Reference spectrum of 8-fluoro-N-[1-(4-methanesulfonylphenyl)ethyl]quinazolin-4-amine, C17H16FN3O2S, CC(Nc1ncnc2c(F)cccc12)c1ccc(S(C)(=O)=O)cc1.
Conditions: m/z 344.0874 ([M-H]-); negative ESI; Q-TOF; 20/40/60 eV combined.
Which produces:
118.0303 6
142.0415 4 C8H4N3-
245.0599 2
246.0677 6
250.0793 2 C15H9FN3-
266.0743 100
329.0648 19 C16H12FN3O2S-
344.0877 92 C17H15FN3O2S-
